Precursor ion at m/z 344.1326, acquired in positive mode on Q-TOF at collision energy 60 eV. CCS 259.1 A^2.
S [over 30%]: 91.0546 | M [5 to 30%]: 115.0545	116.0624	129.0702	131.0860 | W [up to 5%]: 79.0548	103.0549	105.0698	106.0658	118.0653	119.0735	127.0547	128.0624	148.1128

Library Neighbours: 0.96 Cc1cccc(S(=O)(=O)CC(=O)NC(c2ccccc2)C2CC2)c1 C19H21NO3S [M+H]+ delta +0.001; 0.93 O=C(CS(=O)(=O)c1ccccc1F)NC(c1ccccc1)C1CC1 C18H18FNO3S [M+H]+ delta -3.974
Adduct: [M+H]+
Candidate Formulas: C13H27Cl2N3OS (+0.4 ppm), C9H17ClF3N9 (+1.7 ppm), C19H21NO3S (+3.2 ppm), C9H19F2N7O3S (+4.4 ppm), C15H25Cl2F2NO (-8.2 ppm); 58 CHNOPSFCl formulas within 10 ppm
Formula: C19H21NO3S
Fragments: 131.0860 C10H11+, 129.0702 C10H9+, 116.0624 C9H8+, 115.0545 C9H7+, 91.0546 C7H7+
Diagnostic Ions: 91.0546 = benzyl/tropylium
Smiles: Cc1ccccc1S(=O)(=O)CC(=O)NC(c1ccccc1)C1CC1
